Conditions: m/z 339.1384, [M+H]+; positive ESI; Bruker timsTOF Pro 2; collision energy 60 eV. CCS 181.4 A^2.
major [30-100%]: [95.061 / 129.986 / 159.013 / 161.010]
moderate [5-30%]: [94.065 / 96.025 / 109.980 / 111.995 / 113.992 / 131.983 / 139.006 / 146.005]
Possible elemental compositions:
C16H20ClFN4O (+0.5 ppm), C19H18F4O (+5.2 ppm), C8H21ClF2N6O4 (+9.0 ppm); 67 CHNOPSFCl formulas within 10 ppm
So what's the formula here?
C16H20ClFN4O
Top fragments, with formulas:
159.013 C6H5ClFN2+; 129.986 C5H2ClFN+; 95.061 C5H7N2+
Neutral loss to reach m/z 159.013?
C10H16N2O
SMILES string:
CCOCC1CN(c2ncc(Cl)cc2F)CC1c1cnn(C)c1
Give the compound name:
5-chloro-2-[(3S,4R)-3-(ethoxymethyl)-4-(1-methyl-1H-pyrazol-4-yl)pyrrolidin-1-yl]-3-fluoropyridine
